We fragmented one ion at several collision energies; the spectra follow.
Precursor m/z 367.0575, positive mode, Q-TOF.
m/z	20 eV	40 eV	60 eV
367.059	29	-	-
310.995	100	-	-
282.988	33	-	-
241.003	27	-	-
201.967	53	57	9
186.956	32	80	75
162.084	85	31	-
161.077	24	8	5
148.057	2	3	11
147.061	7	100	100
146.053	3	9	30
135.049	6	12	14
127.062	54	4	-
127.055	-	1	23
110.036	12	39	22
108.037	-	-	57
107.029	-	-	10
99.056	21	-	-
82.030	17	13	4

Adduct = [M+H]+
Formula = C15H16BrFN4O
Smiles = Cc1n[nH]nc1C(=O)NC(CC1CC1)c1cc(F)cc(Br)c1
